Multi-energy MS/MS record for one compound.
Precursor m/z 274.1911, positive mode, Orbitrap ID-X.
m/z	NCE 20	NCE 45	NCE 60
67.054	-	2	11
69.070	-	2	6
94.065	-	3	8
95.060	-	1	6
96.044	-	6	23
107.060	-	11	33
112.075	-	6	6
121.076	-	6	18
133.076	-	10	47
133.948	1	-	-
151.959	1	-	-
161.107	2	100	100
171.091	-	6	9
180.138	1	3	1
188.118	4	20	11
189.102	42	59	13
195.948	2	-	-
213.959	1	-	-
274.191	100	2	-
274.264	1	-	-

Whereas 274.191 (C16H24N3O+) is the most intense fragment under gentle conditions, 161.107 (C10H13N2+) prevails under harsh ones.
ADDUCT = [M+H]+
FRAGMENTS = 189.102 C11H13N2O+, 188.118 C11H14N3+, 161.107 C10H13N2+, 133.076 C8H9N2+, 121.076 C7H9N2+, 107.060 C6H7N2+, 96.044 C5H6NO+, 67.054 C5H7+
FORMULA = C16H23N3O
SMILES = O=C(NC1CCCC1)C1CCCN(c2ccccn2)C1
